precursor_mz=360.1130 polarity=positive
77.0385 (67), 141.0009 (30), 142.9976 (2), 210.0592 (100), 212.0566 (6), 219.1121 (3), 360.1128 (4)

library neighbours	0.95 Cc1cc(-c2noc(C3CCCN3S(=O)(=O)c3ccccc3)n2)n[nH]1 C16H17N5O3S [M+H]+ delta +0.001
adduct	[M+H]+
formula	C16H17N5O3S
fragments	210.0592 C10H12NO2S+; 141.0009 C6H5O2S+; 77.0385 C6H5+
groups	sulfonamide; benzene ring; pyrrolidine; pyrazole
name	5-[(2R)-1-(benzenesulfonyl)pyrrolidin-2-yl]-3-(4-methyl-1H-pyrazol-3-yl)-1,2,4-oxadiazole
smiles	Cc1c[nH]nc1-c1noc(C2CCCN2S(=O)(=O)c2ccccc2)n1
instrument	Bruker timsTOF Pro 2
collision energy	stepped 20/40/60 eV
ccs	180.3
